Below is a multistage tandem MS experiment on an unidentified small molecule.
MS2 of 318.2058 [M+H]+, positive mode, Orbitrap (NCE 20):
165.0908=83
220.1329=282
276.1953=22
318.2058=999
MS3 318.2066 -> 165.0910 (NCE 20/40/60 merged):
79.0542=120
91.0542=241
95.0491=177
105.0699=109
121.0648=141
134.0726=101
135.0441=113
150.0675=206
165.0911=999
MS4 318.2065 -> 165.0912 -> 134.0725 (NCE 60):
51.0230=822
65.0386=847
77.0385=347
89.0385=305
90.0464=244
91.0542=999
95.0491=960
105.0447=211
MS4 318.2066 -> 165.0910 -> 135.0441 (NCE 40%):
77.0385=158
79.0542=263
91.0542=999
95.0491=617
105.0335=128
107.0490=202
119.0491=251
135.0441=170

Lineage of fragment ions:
C19H28NO3+ -(C9H15NO)-> C10H13O2+ -(CH3O)-> C9H10O+
C19H28NO3+ -(C9H15NO)-> C10H13O2+ -(C2H6)-> C8H7O2+
1. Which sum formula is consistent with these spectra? C19H27NO3
2. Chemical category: Organoheterocyclic compounds > Tetrahydroisoquinolines
3. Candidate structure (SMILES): COc1cc2c(cc1OC)C1CC(=O)C(CC(C)C)CN1CC2
4. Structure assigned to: Tetrabenazine
